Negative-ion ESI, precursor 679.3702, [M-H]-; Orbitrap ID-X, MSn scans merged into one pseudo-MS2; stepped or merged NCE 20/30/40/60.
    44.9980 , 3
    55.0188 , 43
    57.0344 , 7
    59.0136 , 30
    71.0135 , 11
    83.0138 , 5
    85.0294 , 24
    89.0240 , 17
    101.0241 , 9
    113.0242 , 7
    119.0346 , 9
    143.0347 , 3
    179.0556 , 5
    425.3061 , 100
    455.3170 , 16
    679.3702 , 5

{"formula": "C36H56O12", "np_class": "Terpenoids > Triterpenoids > Oleanane triterpenoids", "smiles": "C(O)C1OC(OC2C(O)CC3(C)C(CCC4(C)C3CC=C3C5CC(C)(C)CCC5(C(=O)O)CCC34CO)C2(C)C(=O)O)C(O)C(O)C1O", "name": "Tenuifolin", "main_genus": "Polygala"}
